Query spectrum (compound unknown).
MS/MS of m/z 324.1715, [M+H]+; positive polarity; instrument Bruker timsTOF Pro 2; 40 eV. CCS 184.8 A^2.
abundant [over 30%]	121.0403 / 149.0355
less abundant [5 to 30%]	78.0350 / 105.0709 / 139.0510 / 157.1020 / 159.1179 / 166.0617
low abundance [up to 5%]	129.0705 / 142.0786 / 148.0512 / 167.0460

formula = C19H21N3O2
smiles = Cc1cccc(C2(NC(=O)c3ccc(C(N)=O)nc3)CCCC2)c1
name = N5-[1-(3-methylphenyl)cyclopentyl]pyridine-2,5-dicarboxamide
